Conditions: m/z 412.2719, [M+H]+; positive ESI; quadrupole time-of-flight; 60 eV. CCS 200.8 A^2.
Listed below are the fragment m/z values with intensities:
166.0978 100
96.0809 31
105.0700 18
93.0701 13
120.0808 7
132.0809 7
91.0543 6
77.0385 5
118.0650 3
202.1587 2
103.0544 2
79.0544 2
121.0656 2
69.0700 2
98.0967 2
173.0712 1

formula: C23H33N5O2
smiles: CC1CCCN(Cc2ccccc2CNC(=O)Cn2nc3n(c2=O)CCCCC3)C1
